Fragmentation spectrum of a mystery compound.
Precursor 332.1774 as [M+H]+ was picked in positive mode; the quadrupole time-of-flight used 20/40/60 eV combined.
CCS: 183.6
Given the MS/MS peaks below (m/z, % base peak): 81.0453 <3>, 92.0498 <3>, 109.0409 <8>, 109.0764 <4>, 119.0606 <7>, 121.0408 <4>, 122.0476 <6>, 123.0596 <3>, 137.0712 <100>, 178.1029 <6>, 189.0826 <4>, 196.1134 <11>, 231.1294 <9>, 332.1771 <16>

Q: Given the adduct [M+H]+, what is the neutral mass? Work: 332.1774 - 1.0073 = 331.1701 Da.
Neutral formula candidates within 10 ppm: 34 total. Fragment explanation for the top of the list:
C18H22FN3O2 +1.6 ppm, 98%
C15H23F2N3O3 -1.9 ppm, 91%
C13H25N5O3S +7.0 ppm, 92%
C15H26FN3O2S -8.6 ppm, 91%
Note: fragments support C18H22FN3O2 best. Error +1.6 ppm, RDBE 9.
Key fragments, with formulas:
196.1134 C11H15FNO+, loss of C7H8N2O
178.1029 C11H13FN+, loss of C7H10N2O2
137.0712 C7H9N2O+, loss of C11H14FNO
122.0476 C6H6N2O+, loss of C12H17FNO
119.0606 C7H7N2+, loss of C11H16FNO2
109.0764 C6H9N2+, loss of C12H14FNO2
Candidate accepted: CC1CN(C(=O)c2cn[nH]c2C(C)C)CC(c2ccc(F)cc2)O1, C18H22FN3O2.
